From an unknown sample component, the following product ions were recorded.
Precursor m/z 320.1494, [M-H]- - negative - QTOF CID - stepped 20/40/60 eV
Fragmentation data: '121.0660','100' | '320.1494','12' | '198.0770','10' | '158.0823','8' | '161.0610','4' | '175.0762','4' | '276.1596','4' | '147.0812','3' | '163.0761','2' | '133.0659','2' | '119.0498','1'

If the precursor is [M-H]-, then M = 320.1494 + 1.0073 = 321.1567 Da.
Filtering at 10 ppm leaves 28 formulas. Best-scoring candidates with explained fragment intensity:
C11H24N5O4P +0.3 ppm, 94%
C10H20FN7O4 +1.9 ppm, 97%
C17H23NO5 -2.9 ppm, 100%
C10H23N7O3S -5.1 ppm, 100%
Fragment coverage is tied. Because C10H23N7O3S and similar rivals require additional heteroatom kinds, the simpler C17H23NO5 is chosen (-2.9 ppm; RDBE 7).
The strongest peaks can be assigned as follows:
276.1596 C16H22NO3-, loss of carbon dioxide (CO2)
198.0770 C9H12NO4-, loss of C8H10O
175.0762 C11H11O2-, loss of C6H11NO3
161.0610 C10H9O2-, loss of C7H13NO3
158.0823 C7H12NO3-, loss of C10H10O2
147.0812 C10H11O-, loss of C7H11NO4
121.0660 C8H9O-, loss of C9H13NO4
The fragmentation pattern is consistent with Cc1ccc(OCC(=O)N(CC(=O)O)C2CCOCC2)c(C)c1, formula C17H23NO5.
